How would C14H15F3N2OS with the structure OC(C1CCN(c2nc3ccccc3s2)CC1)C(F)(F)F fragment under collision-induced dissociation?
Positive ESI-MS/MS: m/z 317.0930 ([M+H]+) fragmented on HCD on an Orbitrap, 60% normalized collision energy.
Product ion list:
(55.0541 7.2)
(109.0105 9.8)
(109.0446 11.1)
(124.0213 8.8)
(136.0214 55.4)
(149.0292 19.6)
(150.0244 17.7)
(151.0322 73.7)
(162.0370 17.6)
(163.0322 100.0)
(164.0400 13.9)
(175.0323 10.5)
(177.0479 8.9)
(189.0478 9.0)
(203.0635 18.4)
(317.0926 27.2)
